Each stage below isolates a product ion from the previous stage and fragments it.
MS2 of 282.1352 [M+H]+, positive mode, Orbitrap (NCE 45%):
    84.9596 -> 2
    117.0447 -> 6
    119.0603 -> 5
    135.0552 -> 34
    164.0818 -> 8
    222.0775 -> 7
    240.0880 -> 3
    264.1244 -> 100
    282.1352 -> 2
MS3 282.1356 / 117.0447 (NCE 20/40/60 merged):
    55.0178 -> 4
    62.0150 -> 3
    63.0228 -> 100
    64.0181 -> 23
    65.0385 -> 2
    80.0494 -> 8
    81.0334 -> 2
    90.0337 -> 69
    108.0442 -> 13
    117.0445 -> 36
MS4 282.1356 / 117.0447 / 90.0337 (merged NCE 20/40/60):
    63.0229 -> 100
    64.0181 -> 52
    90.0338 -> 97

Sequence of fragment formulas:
C15H16N5O+, minus C8H11N3O gives C7H5N2+, minus CHN gives C6H4N+
formula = C15H15N5O
smiles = n1c(NC(=O)c2ccc(C#N)c(C)n2)cc2n1CCCC2
